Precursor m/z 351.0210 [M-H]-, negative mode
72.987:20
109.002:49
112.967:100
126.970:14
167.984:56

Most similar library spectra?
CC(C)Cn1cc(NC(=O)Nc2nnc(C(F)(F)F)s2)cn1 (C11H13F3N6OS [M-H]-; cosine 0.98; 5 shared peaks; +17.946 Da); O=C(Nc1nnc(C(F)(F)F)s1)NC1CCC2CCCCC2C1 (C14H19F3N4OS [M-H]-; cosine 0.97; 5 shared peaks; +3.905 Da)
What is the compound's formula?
C11H11F3N4O2S2
Give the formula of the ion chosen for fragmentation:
C11H10F3N4O2S2-
Note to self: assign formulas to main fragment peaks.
167.984 C3HF3N3S-
Which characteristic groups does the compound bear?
alcohol; urea; thiophene; trifluoromethyl
Structural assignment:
O=C(Nc1nnc(C(F)(F)F)s1)NC(CCO)c1cccs1
Instrument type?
Bruker timsTOF Pro 2
CE:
60 eV
Collision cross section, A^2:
173.9
